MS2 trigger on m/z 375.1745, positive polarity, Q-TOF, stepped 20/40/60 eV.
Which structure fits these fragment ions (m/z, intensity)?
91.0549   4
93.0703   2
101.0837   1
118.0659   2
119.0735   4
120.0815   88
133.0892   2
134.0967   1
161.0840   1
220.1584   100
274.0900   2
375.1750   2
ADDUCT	[M+H]+
FORMULA	C20H26N2O3S
SMILES	CCCNC(=O)CCN(c1ccc(C)cc1)S(=O)(=O)c1ccc(C)cc1
